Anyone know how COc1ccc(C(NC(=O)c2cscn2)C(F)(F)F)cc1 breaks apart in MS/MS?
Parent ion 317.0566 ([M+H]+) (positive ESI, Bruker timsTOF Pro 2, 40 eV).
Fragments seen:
m/z	125.0006	139.0532	139.0567	139.0590	139.0617	141.0509	189.0521	190.0507
height	3	3	11	2	8	8	100	9
assignment	-	-	-	-	-	C8H7F2+	C9H8F3O+	-
